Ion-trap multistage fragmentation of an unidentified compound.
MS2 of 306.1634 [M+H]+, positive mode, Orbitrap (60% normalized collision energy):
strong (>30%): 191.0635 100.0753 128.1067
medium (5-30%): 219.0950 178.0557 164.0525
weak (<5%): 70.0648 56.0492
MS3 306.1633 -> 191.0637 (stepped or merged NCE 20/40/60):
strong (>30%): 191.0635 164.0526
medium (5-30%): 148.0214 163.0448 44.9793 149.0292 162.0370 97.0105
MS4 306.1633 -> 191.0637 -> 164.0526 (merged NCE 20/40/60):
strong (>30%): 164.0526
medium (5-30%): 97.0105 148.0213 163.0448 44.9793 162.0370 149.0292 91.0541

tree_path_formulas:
C16H24N3OS+ -(C6H13NO)-> C10H11N2S+ -(CHN)-> C9H10NS+
Q: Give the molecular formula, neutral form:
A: C16H23N3OS
Q: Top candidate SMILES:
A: Cc1ccc2sc(NCCCN3CCOCC3)nc2c1C
